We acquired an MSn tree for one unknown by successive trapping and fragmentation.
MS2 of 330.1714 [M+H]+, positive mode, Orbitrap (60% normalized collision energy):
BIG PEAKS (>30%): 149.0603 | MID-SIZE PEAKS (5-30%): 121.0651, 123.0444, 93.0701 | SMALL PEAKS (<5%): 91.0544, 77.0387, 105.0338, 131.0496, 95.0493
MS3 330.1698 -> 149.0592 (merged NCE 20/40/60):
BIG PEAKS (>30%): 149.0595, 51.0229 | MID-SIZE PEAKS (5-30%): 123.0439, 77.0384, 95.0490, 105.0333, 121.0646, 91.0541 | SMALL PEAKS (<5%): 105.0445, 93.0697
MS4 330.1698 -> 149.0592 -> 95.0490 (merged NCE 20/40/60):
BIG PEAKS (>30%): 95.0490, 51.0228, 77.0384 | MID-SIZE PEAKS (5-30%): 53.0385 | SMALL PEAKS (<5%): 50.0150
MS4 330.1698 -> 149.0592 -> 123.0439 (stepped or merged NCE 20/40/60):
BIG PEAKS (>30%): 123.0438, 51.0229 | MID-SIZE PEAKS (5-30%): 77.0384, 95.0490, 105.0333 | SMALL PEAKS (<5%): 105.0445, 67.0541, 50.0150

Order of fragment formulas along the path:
C19H24NO4+ -(C10H15NO2)-> C9H9O2+ -(C3H2O)-> C6H7O+
C19H24NO4+ -(C10H15NO2)-> C9H9O2+ -(C2H2)-> C7H7O2+
{"formula": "C19H23NO4", "smiles": "COc1ccc(CCNCc2ccc3c(c2)OCCO3)cc1OC"}
